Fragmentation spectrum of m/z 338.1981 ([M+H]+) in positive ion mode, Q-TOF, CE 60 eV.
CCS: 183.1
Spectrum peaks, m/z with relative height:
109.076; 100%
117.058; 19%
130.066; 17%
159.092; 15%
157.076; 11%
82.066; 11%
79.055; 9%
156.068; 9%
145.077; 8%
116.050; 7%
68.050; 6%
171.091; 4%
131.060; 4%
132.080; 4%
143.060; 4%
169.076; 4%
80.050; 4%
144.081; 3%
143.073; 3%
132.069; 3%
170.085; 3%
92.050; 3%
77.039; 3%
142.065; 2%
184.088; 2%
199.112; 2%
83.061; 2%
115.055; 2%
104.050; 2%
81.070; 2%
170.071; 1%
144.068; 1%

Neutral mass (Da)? 337.1903
The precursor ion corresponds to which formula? C19H24N5O+
Annotate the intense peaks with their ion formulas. 130.066 C9H8N+; 117.058 C8H7N+; 109.076 C6H9N2+
Which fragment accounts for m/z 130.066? C9H8N+
Product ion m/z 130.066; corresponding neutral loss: C10H16N4O
Write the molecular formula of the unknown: C19H23N5O
Total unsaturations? 11
What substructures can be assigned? amide; aniline nitrogen; benzene ring; indole; piperazine; pyrazole
Translate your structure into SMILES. Cc1cc(C)n(CC(=O)N2CCN(c3cccc4[nH]ccc34)CC2)n1
